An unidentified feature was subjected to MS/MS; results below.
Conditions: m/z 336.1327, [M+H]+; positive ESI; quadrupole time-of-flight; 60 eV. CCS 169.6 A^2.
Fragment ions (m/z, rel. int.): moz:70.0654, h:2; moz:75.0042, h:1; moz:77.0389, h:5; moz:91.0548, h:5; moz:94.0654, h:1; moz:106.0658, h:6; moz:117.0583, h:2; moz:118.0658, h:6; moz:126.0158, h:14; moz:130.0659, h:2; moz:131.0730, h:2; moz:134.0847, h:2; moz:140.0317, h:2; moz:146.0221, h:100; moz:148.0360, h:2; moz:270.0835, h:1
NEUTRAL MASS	335.1245
FRAGMENTS	146.0221 C6H3F3N+; 91.0548 C7H7+; 77.0389 C6H5+
FORMULA	C17H16F3N3O
RDBE	10
GROUPS	amide, aniline nitrogen, benzene ring, pyridine, pyrrolidine, trifluoromethyl
SMILES	O=C(c1ncccc1C(F)(F)F)N1CCC(Nc2ccccc2)C1
